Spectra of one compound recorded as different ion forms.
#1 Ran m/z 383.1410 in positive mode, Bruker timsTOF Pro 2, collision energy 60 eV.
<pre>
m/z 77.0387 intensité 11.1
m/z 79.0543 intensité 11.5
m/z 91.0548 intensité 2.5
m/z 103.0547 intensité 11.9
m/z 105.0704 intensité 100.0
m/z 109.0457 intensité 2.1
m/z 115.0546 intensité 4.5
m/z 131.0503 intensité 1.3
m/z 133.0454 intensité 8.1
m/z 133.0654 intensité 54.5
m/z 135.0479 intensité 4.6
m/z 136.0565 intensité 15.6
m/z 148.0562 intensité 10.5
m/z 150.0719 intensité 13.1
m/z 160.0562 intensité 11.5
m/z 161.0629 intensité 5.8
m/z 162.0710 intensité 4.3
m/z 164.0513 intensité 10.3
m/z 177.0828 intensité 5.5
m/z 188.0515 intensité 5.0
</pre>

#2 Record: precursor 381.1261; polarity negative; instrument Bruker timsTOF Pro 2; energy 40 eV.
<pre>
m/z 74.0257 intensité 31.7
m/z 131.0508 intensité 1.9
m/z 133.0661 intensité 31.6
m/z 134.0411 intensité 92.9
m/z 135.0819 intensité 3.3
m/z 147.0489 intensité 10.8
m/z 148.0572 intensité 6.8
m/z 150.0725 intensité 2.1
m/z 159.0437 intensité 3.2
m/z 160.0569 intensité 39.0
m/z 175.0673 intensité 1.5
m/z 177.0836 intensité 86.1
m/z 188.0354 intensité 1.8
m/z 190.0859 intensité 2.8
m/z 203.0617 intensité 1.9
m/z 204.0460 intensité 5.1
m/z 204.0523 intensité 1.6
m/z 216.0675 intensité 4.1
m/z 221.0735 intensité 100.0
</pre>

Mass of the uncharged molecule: 382.1337 from 383.1410 as [M+H]+; 382.1334 from 381.1261 as [M-H]-.
Formula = C21H19FN2O4
Fragments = from the [M-H]- precursor, 221.0735 C11H10FN2O2-, 177.0836 C10H10FN2-, 160.0569 C10H7FN-, 134.0411 C8H5FN-, 74.0257 C2H4NO2-
Smiles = O=C(O)C(Cc1c[nH]c2cc(F)ccc12)NC(=O)C1CCOc2ccccc21
